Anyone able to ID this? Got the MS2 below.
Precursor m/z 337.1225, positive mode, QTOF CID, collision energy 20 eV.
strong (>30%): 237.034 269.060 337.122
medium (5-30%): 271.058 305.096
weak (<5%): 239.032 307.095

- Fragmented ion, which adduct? [M+H]+
- Formula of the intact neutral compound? C16H20N2O4S
- What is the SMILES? COCc1nc(OC)c2c(C)c(C(=O)OC3CCCC3)sc2n1
